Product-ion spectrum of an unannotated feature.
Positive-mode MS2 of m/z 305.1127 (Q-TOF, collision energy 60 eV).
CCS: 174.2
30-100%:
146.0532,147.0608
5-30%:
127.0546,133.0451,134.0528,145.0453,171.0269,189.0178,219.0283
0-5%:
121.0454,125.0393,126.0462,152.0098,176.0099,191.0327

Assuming [M+H]+, subtracting the adduct gives 305.1127 - 1.0073 = 304.1054 Da for the neutral.
Accurate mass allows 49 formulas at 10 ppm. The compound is C16H17FN2OS (+2.8 ppm, 9 rings plus double bonds).
Annotated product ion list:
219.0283 C12H8FOS+, loss of C4H10N2
191.0327 C11H8FS+, loss of C5H10N2O
189.0178 C11H6FS+, loss of C5H12N2O
176.0099 C10H5FS+, loss of C6H13N2O
Give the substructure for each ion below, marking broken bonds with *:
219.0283 *C(=O)c1cc(-c2ccc(F)cc2)c(C)s1
191.0327 *c1cc(-c2ccc(F)cc2)c(C)s1
189.0178 *c1cc(-c2ccc(F)cc2)c(C)s1
176.0099 *c1cc(-c2ccc(F)cc2)c(*)s1
Result: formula C16H17FN2OS, SMILES Cc1sc(C(=O)N2CCC(N)C2)cc1-c1ccc(F)cc1
